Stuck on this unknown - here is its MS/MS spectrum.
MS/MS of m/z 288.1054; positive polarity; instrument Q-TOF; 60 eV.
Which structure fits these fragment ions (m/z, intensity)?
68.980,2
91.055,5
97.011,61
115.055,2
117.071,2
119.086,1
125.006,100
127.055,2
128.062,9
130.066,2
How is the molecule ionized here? [M+H]+. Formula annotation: C16H17NO2S. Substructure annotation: amide, alcohol, benzene ring, thiophene. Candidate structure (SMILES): Cc1cscc1C(=O)N1CCc2ccccc2C1CO. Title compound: [2-(4-methylthiophene-3-carbonyl)-1,2,3,4-tetrahydroisoquinolin-1-yl]methanol.
